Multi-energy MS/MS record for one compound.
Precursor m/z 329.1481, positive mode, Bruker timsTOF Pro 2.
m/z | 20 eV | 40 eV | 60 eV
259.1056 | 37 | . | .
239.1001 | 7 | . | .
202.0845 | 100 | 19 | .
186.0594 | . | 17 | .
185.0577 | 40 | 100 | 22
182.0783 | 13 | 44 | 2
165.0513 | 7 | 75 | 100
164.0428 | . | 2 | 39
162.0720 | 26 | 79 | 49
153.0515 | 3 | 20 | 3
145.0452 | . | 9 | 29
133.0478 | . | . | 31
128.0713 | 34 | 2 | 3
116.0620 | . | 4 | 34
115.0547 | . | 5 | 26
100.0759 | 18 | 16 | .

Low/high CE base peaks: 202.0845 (C10H11F3N+) / 165.0513 (C10H7F2+).
{"adduct": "[M+H]+", "fragments": "259.1056 C12H14F3N2O+, 202.0845 C10H11F3N+, 165.0513 C10H7F2+, 164.0428 C10H6F2+, 153.0515 C9H7F2+, 145.0452 C10H6F+, 128.0713 C6H10NO2+, 116.0620 C9H8+", "formula": "C16H19F3N2O2", "smiles": "CCCC(=O)NCC(=O)NC1CC1c1ccccc1C(F)(F)F"}
